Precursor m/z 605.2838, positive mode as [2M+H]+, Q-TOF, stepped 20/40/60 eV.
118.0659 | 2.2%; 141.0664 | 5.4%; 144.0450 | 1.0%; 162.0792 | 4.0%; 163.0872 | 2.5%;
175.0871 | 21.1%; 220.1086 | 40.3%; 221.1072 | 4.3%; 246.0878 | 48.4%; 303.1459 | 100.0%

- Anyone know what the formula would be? C15H18N4O3
- Double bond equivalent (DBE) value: 9
- Enter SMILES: C1(NC(=O)NC(=O)CNc2cccc3c2CN(C)C3=O)CC1
- Chemical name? 3-cyclopropyl-1-{2-[(2-methyl-1-oxo-2,3-dihydro-1H-isoindol-4-yl)amino]acetyl}urea
